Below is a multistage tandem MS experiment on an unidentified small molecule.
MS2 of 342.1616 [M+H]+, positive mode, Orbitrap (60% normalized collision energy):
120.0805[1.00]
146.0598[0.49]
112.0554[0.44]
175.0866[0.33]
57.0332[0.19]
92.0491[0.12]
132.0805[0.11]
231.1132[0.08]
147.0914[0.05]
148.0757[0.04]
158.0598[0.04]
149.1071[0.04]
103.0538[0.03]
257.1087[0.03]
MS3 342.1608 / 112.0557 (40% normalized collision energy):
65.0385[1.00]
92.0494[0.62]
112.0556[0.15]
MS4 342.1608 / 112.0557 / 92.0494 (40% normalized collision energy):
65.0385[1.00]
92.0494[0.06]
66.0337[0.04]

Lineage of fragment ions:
C19H21FN3O2+, minus C13H14N2O2 gives C6H7FN+, minus FH gives C6H6N+
{"formula": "C19H20FN3O2", "smiles": "Fc1ccccc1NC(=O)Nc1ccc2c(c1)CN(C(=O)CC)CC2"}
